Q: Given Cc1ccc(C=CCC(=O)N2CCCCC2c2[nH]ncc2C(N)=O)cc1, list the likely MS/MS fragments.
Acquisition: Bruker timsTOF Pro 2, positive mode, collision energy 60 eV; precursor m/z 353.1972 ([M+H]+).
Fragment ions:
strong (>30%): 91.055 [C7H7+] 116.062 [C9H8+] 131.086 [C10H11+] 133.076 [C8H9N2+] 161.071 [C9H9N2O+] 178.098 [C9H12N3O+]
medium (5-30%): 80.049 [C5H6N+] 84.081 [C5H10N+] 106.066 [C7H8N+] 107.061 [C6H7N2+] 115.055 [C9H7+] 129.070 [C10H9+] 135.056 [C7H7N2O+] 150.067 [C7H8N3O+] 150.103 [C8H12N3+] 160.088 [C9H10N3+]
